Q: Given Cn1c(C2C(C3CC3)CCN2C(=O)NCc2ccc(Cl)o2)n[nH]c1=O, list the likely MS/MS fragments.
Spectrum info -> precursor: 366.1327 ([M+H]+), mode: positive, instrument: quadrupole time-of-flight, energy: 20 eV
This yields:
high (above 30% of base peak): 366.1340 [C16H21ClN5O3+],209.1409 [C10H17N4O+],110.0970 [C7H12N+]
mid (5-30%): 330.1580 [C16H20N5O3+],264.1465 [C12H18N5O2+],235.1198 [C11H15N4O2+],114.9949 [C5H4ClO+],100.0513 [C3H6N3O+]
low (below 5%): 267.0912 [C13H16ClN2O2+],153.1037 [C8H13N2O+],82.0647 [C5H8N+],81.0708 [C6H9+]
